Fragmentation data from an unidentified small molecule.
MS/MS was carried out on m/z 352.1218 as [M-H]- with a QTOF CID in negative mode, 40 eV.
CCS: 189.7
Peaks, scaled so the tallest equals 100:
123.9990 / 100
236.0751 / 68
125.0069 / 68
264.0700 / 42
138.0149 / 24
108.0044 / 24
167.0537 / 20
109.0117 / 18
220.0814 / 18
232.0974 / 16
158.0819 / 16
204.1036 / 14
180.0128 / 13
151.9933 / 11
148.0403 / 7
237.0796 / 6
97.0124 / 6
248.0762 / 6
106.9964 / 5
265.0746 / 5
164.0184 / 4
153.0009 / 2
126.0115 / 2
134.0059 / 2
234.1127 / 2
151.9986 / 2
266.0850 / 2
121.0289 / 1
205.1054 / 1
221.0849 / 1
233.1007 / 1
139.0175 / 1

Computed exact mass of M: 353.1297
Elemental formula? C17H23NO5S
Calculate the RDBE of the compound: 7
Detected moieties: carboxylic acid; amide; benzene ring
Q: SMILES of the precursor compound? CC(C)S(=O)c1ccc(C(=O)N(CC(=O)O)C2CCOCC2)cc1
